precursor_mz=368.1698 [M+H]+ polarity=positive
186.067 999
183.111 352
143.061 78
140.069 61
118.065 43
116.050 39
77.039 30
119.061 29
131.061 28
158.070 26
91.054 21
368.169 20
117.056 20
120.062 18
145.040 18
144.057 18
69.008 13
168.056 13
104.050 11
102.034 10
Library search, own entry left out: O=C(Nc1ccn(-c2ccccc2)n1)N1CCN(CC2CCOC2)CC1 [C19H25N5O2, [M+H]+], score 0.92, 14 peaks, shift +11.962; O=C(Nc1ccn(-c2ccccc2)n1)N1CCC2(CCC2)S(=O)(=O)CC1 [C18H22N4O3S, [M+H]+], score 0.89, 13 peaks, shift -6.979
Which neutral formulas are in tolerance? C17H20F3N5O (+1.4 ppm), C14H21N7O5 (+5.7 ppm), C17H26ClN5S (+7.6 ppm); 58 CHNOPSFCl formulas within 10 ppm
Which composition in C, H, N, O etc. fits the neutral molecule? C17H20F3N5O
Diagnostic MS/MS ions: 77.039 = phenyl
Translate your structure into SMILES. CC(N1CCN(C(=O)Nc2ccn(-c3ccccc3)n2)CC1)C(F)(F)F
Instrument: Bruker timsTOF Pro 2
Collision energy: stepped 20/40/60 eV
CCS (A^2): 189.7
